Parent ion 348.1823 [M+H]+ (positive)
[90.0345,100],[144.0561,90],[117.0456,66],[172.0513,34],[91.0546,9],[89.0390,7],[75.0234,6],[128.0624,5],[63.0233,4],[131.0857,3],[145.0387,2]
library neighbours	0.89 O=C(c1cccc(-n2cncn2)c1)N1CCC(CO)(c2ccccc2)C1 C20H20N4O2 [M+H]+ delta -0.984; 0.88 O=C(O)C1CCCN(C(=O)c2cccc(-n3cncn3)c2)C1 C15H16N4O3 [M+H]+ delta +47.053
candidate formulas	C9H26FN7O4S (-0.2 ppm), C20H21N5O (+1.2 ppm), C16H26FNO6 (+1.8 ppm), C13H26N5O4P (+8.0 ppm); 40 CHNOPSFCl formulas within 10 ppm
formula	C20H21N5O
name	1-[(3R,4R)-4-phenyl-1-[3-(1H-1,2,4-triazol-1-yl)benzoyl]pyrrolidin-3-yl]methanamine
smiles	NCC1CN(C(=O)c2cccc(-n3cncn3)c2)CC1c1ccccc1
instrument	Bruker timsTOF Pro 2
collision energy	60 eV
ccs	194.2
